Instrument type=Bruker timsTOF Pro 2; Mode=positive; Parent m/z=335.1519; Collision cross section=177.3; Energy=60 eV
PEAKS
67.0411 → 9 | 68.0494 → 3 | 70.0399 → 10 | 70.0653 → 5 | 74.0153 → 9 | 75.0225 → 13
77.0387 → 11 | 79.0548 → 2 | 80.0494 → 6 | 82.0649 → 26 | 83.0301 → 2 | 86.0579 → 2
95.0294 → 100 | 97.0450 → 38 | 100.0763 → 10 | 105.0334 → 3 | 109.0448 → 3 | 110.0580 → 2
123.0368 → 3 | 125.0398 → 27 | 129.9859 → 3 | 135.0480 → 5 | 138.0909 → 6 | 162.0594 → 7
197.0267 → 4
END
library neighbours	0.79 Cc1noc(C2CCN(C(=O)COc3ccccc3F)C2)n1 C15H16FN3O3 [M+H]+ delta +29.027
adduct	[M+H]+
neutral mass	334.1441
formula	C16H19FN4O3
fragments	125.0398 C7H6FO+; 100.0763 C5H10NO+; 97.0450 C6H6F+; 95.0294 C6H4F+; 82.0649 C5H8N+; 77.0387 C6H5+; 75.0225 C6H3+; 70.0399 C2H4N3+
diagnostic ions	77.0387 = phenyl
smiles	O=C(CCOc1ccc(F)cc1)N1CCC(O)(Cn2ccnn2)C1
name	3-(4-fluorophenoxy)-1-{3-hydroxy-3-[(1H-1,2,3-triazol-1-yl)methyl]pyrrolidin-1-yl}propan-1-one
